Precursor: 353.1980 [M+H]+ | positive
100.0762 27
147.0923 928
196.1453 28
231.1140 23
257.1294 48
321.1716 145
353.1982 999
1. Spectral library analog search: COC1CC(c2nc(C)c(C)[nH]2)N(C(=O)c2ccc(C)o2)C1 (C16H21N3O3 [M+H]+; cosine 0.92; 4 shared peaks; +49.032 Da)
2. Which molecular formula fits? C20H24N4O2
3. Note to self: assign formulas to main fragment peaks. 321.1716 C19H21N4O+, 257.1294 C15H17N2O2+, 147.0923 C9H11N2+
4. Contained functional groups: amide; methoxy; benzene ring; indole; pyrrolidine; imidazole
5. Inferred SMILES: O=C(Cc1c[nH]c2ccccc12)N1CC(OC)CC1c1nc(C)c(C)[nH]1
6. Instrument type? Bruker timsTOF Pro 2
7. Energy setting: 20 eV
8. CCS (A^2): 184.0
